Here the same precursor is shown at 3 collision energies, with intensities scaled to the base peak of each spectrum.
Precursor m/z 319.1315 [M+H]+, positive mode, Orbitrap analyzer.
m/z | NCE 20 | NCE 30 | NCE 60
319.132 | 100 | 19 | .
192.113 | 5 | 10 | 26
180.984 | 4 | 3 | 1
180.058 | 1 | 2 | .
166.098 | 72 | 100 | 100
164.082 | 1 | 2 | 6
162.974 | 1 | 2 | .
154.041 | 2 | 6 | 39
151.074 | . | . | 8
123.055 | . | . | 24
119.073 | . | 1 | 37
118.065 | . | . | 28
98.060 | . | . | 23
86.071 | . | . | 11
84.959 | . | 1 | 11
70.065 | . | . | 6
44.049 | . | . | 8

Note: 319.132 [C16H20ClN4O+] is the top peak at low CE, replaced by 166.098 [C8H12N3O+] once the energy is high.
1. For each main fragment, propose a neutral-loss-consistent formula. 192.113 C10H14N3O+, 166.098 C8H12N3O+, 154.041 C8H9ClN+, 123.055 C6H7N2O+, 119.073 C8H9N+, 118.065 C8H8N+
2. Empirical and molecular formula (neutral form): C16H19ClN4O
3. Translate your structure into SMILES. c1cccc(Cl)c1N1CCN(c2nc(=O)cc(CC)[nH]2)CC1
